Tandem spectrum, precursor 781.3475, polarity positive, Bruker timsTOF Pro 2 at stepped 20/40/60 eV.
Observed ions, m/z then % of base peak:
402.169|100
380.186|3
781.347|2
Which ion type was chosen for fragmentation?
[2M+Na]+
How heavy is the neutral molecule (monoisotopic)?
379.1784
Provide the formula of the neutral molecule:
C23H25NO4
